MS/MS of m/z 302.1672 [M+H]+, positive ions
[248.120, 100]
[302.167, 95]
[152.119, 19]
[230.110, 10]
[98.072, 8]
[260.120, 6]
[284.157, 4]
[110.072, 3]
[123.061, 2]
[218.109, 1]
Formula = C17H20FN3O
Groups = amide, benzene ring, pyrazole, aryl fluoride
Smiles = Cc1cnn(CC2CC2)c1NC(=O)CCc1ccc(F)cc1
Instrument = Bruker timsTOF Pro 2
Collision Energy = 20 eV
Ccs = 169.6
